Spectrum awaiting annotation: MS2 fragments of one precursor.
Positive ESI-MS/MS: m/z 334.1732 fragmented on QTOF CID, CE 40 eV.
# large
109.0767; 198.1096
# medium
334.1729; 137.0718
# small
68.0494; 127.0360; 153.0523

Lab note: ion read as [M+H]+, so M = 334.1732 - 1.0073 = 333.1659 Da.
Accurate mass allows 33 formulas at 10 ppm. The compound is C18H21F2N3O (+2.0 ppm, 9 rings plus double bonds).
Annotated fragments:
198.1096 C11H14F2N+, loss of C7H8N2O
137.0718 C7H9N2O+, loss of C11H13F2N
Everything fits 1-[4-(2,3-difluorophenyl)piperidin-1-yl]-2-(3,5-dimethyl-1H-pyrazol-4-yl)ethan-1-one, C18H21F2N3O, SMILES Cc1n[nH]c(C)c1CC(=O)N1CCC(c2cccc(F)c2F)CC1.
